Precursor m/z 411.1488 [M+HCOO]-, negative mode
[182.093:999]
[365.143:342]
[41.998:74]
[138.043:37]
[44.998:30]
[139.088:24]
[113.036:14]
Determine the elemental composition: C17H20F2N4O3. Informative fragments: 41.998 = cyanate. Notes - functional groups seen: imide; urea; benzene ring; piperidine; aryl fluoride. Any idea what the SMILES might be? CC(NC(=O)N1CCC2(CC1)NC(=O)N(C)C2=O)c1cccc(F)c1F. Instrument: Orbitrap ID-X. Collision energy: merged NCE 15/20/60.
